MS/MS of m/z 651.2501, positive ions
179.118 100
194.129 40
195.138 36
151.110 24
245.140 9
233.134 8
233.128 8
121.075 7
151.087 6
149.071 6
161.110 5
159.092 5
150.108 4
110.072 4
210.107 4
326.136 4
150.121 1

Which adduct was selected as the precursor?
[2M+H]+
Which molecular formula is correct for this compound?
C13H19N5O3S
Exercise: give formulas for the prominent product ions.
194.129 C10H16N3O+, 179.118 C10H15N2O+, 151.087 C8H11N2O+, 149.071 C8H9N2O+, 121.075 C7H9N2+
Structure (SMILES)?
CCn1cc(C2OCCCC2NS(=O)(=O)c2ncc[nH]2)cn1
MS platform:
Bruker timsTOF Pro 2
CE:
60 eV
Collision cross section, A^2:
238.2
